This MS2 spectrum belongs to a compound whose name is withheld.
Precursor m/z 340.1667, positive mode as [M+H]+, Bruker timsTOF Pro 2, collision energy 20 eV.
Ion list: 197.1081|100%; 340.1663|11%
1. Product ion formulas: 197.1081 C13H13N2+
2. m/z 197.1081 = C13H13N2+
3. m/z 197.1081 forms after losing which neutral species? C6H9NO3
4. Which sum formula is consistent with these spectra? C19H21N3O3
5. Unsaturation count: 11
6. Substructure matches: ester, lactam, benzene ring, pyrazole
7. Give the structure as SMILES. c1ccccc1-n1nc(COC(=O)C2CCC(=O)NC2)c2c1CCC2
